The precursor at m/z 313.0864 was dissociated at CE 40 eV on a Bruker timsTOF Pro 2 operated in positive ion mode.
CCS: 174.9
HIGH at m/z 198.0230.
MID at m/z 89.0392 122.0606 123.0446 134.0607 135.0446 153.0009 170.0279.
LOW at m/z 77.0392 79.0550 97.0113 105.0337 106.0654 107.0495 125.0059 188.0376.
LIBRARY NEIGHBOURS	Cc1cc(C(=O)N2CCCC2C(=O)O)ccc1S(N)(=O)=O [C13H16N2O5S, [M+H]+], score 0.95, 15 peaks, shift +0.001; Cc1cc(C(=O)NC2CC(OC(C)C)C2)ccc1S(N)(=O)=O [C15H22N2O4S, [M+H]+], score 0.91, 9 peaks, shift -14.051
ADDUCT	[M+H]+
FORMULA	C13H16N2O5S
PRECURSOR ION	C13H17N2O5S+
FRAGMENTS	198.0230 C8H8NO3S+, 170.0279 C7H8NO2S+, 153.0009 C7H5O2S+, 134.0607 C8H8NO+, 89.0392 C7H5+
RDBE	7
GROUPS	carboxylic acid, amide, sulfonamide, benzene ring, pyrrolidine
SMILES	Cc1cc(C(=O)N2CCC(C(=O)O)C2)ccc1S(N)(=O)=O
